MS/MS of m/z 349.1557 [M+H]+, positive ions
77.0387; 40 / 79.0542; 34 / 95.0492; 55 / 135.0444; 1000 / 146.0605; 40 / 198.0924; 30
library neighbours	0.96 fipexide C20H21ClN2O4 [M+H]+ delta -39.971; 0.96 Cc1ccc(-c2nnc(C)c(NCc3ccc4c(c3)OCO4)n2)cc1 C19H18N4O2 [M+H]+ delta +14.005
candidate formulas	C14H20N8OS (+1.0 ppm), C21H20N2O3 (+3.0 ppm), C15H22F2N2O5 (-3.6 ppm); 35 CHNOPSFCl formulas within 5 ppm
formula	C21H20N2O3
groups	amide; methoxy; benzene ring; pyridine; pyrrolidine
smiles	COc1ccccc1C(=O)N1CCC(Oc2cccc3cccnc23)C1
instrument	Orbitrap ID-X
collision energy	60% (normalized)
